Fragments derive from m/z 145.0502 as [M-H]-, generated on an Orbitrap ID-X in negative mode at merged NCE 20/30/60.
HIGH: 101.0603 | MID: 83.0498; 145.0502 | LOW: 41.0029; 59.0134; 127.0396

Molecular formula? C6H10O4
Which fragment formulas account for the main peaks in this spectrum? 127.0396 C6H7O3-; 101.0603 C5H9O2-; 83.0498 C5H7O-
Class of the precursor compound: Fatty Acyls / Fatty acids and conjugates
Putative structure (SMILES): CC(CC(=O)O)CC(=O)O
Compound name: 3-METHYLGLUTARIC ACID
